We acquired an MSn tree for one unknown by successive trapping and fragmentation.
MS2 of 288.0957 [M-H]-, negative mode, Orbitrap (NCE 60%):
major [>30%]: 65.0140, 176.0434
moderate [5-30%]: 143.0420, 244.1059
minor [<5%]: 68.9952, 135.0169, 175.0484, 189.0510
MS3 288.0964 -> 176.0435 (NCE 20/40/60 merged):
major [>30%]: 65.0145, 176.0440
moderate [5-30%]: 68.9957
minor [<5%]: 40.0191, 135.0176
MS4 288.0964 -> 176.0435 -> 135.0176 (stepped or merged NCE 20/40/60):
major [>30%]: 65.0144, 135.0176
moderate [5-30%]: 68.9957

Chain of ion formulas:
C12H13F3N3O2- -(C6H8O2)-> C6H5F3N3- -(C2H3N)-> C4H2F3N2-
Anyone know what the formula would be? C12H14F3N3O2. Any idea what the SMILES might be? Cc1nc(N2CCCC(C(=O)O)C2)cc(C(F)(F)F)n1.
